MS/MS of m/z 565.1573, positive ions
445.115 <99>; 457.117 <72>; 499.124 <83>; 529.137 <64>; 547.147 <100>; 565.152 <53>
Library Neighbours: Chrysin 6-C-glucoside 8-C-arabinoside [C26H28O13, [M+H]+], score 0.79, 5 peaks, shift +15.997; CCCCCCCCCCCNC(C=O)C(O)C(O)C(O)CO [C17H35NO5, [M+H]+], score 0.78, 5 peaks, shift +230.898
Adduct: [M+H]+
Neutral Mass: 564.1479
Formula: C26H28O14
Fragments: 547.147 C26H27O13+; 529.137 C26H25O12+; 499.124 C25H23O11+; 457.117 C23H21O10+; 445.115 C22H21O10+
Rdbe: 13
Class: Phenylpropanoids and polyketides > Flavonoids > Flavonoid glycosides
Np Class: Shikimates and Phenylpropanoids / Flavonoids / Flavones
Name: Schaftoside
Smiles: O=c1cc(-c2ccc(O)cc2)oc2c(C3OCC(O)C(O)C3O)c(O)c(C3OC(CO)C(O)C(O)C3O)c(O)c12
Reported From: Passiflora incarnata, Vitex polygama, among others
Instrument: Orbitrap ID-X
Collision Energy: 15% (normalized)
